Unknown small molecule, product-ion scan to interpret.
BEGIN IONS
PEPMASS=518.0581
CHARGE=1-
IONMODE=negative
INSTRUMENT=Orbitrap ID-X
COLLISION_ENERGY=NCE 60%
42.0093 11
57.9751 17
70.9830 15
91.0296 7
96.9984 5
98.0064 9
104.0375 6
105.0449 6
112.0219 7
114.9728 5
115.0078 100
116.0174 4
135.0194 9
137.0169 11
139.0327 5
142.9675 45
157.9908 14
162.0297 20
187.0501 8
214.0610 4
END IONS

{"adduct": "[M-H]-", "fragments": "157.9908 C5H4NO3S-; 137.0169 C6H5N2S-; 135.0194 C6H3N2O2-; 115.0078 C2H3N4S-; 112.0219 C5H6NS-; 98.0064 C4H4NS-; 70.9830 C2HNS-; 57.9751 CNS-", "formula": "C16H21N7O7S3", "groups": "carboxylic acid; amide; lactam; methoxy; primary amine; thioether", "smiles": "COC1(NC(=O)CSCC(N)C(=O)O)C(=O)N2C(C(=O)O)=C(CSc3nnnn3C)CSC21", "name": "Cefminox"}
